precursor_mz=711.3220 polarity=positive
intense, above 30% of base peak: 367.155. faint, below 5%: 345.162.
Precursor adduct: [2M+Na]+
State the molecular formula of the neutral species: C18H24N4OS
Instrument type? Bruker timsTOF Pro 2
CE: 20/40/60 eV combined
Collision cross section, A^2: 285.5
